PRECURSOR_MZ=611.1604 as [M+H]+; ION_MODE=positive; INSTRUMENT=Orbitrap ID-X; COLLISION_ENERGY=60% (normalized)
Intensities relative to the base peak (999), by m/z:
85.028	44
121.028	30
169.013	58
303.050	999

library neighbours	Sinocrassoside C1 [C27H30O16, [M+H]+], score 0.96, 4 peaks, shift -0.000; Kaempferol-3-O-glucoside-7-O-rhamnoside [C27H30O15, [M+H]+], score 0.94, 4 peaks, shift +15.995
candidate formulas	C27H30O16 (-0.4 ppm), C30H28FN2O9P (+2.4 ppm), C40H23ClN4O (-4.8 ppm); 503 CHNOPSFCl formulas within 5 ppm
formula	C27H30O16
precursor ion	C27H31O16+
np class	Shikimates and Phenylpropanoids; Flavonoids
smiles	CC1OC(Oc2cc(O)c3c(=O)c(O)c(-c4ccc(O)cc4)oc3c2O)C(O)C(OC2OC(CO)C(O)C(O)C2O)C1O
name	Rhodiosin
